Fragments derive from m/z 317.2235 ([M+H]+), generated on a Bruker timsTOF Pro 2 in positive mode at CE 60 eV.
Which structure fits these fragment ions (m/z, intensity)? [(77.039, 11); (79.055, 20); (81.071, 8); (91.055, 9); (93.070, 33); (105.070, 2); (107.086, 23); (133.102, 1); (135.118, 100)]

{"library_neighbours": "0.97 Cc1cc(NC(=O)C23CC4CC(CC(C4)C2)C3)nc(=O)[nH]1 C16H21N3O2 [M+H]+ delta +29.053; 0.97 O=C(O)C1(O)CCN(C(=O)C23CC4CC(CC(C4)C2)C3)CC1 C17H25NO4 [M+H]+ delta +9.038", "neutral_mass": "316.2151", "formula": "C19H28N2O2", "smiles": "N#CCCN(C(=O)C1CCCOC1)C12CC3CC(CC(C3)C1)C2", "name": "N-(adamantan-1-yl)-N-(2-cyanoethyl)oxane-3-carboxamide"}
